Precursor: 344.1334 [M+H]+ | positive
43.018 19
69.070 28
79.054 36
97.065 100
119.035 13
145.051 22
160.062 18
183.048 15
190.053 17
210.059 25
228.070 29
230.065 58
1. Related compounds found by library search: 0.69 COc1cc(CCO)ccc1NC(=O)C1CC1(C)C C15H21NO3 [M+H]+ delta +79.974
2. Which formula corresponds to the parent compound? C14H16F3N5O2
3. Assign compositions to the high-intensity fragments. 230.065 C8H7F3N5+; 228.070 C8H8F2N5O+; 97.065 C6H9O+; 79.054 C6H7+; 69.070 C5H9+
4. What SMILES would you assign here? FC(F)(F)c1nc(N2CCOC3(CCCOC3)C2)c2[nH]cnc2n1
5. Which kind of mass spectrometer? Orbitrap ID-X
6. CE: 60% (normalized)
